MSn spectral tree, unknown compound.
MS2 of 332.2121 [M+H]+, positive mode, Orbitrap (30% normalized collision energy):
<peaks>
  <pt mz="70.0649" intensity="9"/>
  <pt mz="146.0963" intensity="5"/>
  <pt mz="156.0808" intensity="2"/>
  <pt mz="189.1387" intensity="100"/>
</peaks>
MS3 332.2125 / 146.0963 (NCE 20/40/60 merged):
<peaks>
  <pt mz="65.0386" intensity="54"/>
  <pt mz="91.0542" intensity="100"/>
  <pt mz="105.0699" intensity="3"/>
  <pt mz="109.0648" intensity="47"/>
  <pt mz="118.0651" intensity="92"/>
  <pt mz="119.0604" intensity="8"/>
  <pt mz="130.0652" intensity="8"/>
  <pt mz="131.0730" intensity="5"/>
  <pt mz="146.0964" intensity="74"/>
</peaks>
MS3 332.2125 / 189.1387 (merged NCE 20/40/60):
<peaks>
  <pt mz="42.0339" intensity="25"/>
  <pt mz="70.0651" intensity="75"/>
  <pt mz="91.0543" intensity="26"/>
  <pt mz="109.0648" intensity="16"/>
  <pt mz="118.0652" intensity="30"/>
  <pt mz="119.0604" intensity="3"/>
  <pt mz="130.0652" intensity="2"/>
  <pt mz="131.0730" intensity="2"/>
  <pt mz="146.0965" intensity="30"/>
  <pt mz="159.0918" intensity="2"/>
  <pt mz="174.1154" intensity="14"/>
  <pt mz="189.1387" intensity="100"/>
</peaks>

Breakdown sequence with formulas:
C22H26N3+, minus C12H14N2 gives C10H12N+
C22H26N3+, minus C10H9N gives C12H17N2+
Formula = C22H25N3
Smiles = Cc1cccc(N2CCN(CCc3ccc4ccccc4n3)CC2)c1
Name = Centhaquine
